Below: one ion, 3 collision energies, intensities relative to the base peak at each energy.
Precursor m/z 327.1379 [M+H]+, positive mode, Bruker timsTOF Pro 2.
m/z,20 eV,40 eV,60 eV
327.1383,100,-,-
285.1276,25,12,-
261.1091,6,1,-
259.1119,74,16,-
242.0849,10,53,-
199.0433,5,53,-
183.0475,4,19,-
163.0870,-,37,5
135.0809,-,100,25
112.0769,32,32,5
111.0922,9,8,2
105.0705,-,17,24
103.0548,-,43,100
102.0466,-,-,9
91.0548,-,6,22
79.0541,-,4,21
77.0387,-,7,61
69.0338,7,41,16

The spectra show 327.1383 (C15H23N2O4S+) as the strongest signal at low energy, with 103.0548 (C8H7+) taking its place at high energy.
Fragment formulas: 285.1276 C13H21N2O3S+; 259.1119 C11H19N2O3S+; 242.0849 C11H16NO3S+; 199.0433 C9H11O3S+; 183.0475 C9H11O2S+; 135.0809 C9H11O+; 112.0769 C6H10NO+; 105.0705 C8H9+
Q: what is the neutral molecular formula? C15H22N2O4S
Putative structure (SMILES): C1(C)CC(=O)NCCN1S(=O)(=O)c1ccc(CCOC)cc1
Name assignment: 1-[4-(2-methoxyethyl)benzenesulfonyl]-7-methyl-1,4-diazepan-5-one
